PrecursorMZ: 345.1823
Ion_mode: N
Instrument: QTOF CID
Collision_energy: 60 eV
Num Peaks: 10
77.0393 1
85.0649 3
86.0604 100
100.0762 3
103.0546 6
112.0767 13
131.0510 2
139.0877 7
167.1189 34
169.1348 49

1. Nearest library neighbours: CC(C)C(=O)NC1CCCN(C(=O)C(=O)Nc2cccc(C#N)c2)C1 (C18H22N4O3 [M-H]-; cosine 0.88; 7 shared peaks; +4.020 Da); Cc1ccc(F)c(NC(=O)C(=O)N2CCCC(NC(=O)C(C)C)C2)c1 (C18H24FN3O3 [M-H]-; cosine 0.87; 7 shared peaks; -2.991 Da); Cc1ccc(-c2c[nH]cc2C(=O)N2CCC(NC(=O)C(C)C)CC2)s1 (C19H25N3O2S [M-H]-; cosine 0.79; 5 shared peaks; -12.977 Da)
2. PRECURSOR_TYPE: [M-H]-
3. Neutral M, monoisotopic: 346.1893
4. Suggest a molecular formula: C19H26N2O4
5. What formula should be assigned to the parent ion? C19H25N2O4-
6. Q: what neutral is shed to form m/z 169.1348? C10H8O3
7. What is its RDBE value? 8
8. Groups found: carboxylic acid; amide; benzene ring; piperidine
9. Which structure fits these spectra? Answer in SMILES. CC(C)C(=O)NC1CCCN(C(=O)CCc2ccccc2C(=O)O)C1
